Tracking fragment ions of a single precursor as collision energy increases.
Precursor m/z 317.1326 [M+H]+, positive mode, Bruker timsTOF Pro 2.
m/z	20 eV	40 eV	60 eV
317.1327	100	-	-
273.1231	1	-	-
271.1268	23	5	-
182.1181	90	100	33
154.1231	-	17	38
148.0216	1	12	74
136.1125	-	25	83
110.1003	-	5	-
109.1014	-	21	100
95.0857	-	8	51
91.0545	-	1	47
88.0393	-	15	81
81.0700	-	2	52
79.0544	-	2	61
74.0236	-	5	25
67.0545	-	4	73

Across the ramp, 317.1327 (C17H21N2O2S+) is the base peak at the low end and 109.1014 (C8H13+) at the high end.
{"formula": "C17H20N2O2S", "smiles": "O=C(O)C1CC2CCCCC2N1Cc1nc2ccccc2s1"}
